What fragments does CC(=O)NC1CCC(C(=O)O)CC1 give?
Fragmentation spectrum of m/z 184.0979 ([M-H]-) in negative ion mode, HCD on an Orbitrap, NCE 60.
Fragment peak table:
58.0293  100 C2H4NO- | 41.9981  97 CNO- | 124.0763  20 C7H10NO- | 41.0028  10 C2HO- | 84.0449  10 C4H6NO- | 142.0865  9
